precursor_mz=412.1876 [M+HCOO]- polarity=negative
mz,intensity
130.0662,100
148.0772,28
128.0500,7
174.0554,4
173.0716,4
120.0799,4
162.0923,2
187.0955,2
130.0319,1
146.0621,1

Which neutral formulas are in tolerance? C21H25N3O3 (-0.5 ppm), C18H29ClF3NO (+1.1 ppm), C16H26ClN7O (+1.8 ppm), C14H31ClN5O2P (-2.7 ppm), C18H32ClF2NS (-4.9 ppm); 48 CHNOPSFCl formulas within 10 ppm. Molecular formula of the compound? C21H25N3O3. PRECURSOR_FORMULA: C22H26N3O5-. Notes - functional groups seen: amide, alcohol, urea, benzene ring. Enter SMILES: CN(C)C(=O)c1cccc(CCNC(=O)NC2c3ccccc3CC2O)c1. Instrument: Bruker timsTOF Pro 2. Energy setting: 60 eV. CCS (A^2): 195.3.
